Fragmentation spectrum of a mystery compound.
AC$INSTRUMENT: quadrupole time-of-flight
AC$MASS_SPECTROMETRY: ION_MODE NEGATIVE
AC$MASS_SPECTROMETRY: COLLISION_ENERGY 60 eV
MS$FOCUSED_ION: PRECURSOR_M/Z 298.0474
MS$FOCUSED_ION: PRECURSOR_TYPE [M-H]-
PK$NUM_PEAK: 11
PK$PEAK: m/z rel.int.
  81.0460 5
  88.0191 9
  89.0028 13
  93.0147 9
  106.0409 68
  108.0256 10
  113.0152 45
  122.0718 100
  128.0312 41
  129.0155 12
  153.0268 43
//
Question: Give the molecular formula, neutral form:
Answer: C12H11F2N3O2S
Question: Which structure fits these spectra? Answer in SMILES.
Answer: Cc1cc(C)nc(NS(=O)(=O)c2cc(F)cc(F)c2)n1
